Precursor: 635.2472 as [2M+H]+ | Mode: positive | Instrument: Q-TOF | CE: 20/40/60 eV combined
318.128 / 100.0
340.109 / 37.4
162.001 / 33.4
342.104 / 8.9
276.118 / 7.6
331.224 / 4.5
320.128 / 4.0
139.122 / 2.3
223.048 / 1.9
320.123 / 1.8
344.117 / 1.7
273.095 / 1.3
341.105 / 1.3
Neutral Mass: 317.1198
Formula: C16H19N3O2S
Precursor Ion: C32H39N6O4S2+
Smiles: CC(=O)N1CCC(CN(C)C(=O)c2ccc3ncsc3c2)C1
